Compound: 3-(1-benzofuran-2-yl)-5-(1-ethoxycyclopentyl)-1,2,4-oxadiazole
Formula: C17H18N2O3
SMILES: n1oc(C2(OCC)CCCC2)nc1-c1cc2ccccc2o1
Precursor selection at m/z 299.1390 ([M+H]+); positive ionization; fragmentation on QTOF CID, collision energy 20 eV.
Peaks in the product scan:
strong (>30%): 67.0545 [C5H7+] 85.0654 [C5H9O+] 95.0497 [C6H7O+] 113.0976 [C7H13O+] 253.0979 [C15H13N2O2+]
medium (5-30%): 159.0548 [C9H7N2O+] 200.1093 227.1147 233.0988 299.1376
weak (<5%): 134.0620 147.1162 162.0934 177.0715 188.0721 205.0972 225.1050 [C14H13N2O+]
Ion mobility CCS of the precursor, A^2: 171.8
